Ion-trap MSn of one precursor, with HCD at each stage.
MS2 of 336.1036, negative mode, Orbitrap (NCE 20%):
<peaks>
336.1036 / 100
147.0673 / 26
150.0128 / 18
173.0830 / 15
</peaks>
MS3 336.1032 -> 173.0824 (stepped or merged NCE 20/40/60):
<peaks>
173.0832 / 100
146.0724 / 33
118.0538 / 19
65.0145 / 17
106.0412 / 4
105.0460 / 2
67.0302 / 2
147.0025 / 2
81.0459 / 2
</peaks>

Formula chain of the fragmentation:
C16H14N7S- -(C7H5N3S)-> C9H9N4-
Q: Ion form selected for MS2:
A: [M-H]-
Q: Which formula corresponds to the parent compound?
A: C16H15N7S
Q: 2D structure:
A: Cc1cc(NC2CN(c3ncnc4ccsc34)C2)n2nccc2n1
